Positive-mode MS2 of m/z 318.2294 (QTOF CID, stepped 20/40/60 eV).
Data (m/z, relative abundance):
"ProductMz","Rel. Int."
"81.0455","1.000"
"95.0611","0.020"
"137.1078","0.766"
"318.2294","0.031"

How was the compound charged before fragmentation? [M+H]+. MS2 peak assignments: 137.1078 C8H13N2+, 81.0455 C4H5N2+. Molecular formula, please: C17H27N5O. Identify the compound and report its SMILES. Cn1cc(C2OCCCC2NCc2cnn(C(C)(C)C)c2)cn1. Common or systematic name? (2R,3S)-N-[(1-tert-butyl-1H-pyrazol-4-yl)methyl]-2-(1-methyl-1H-pyrazol-4-yl)oxan-3-amine.
